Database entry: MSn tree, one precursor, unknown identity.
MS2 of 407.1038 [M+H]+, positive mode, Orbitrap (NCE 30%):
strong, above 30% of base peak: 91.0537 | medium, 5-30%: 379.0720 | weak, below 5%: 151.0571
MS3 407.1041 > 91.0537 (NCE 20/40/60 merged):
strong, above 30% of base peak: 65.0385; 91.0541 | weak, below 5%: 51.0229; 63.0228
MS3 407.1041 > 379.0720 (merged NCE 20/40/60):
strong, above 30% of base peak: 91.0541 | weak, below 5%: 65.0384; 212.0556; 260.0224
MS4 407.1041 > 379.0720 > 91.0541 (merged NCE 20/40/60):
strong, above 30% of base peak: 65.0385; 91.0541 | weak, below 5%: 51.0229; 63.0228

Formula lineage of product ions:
C20H18F3N2O2S+ -(C13H11F3N2O2S)-> C7H7+
C20H18F3N2O2S+ -(C2H4)-> C18H14F3N2O2S+ -(C11H7F3N2O2S)-> C7H7+
What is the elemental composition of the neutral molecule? C20H17F3N2O2S. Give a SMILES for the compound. CC[S+]([O-])c1nc(-c2cccc(OCc3ccccc3)c2)cc(C(F)(F)F)n1. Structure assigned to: BETP.
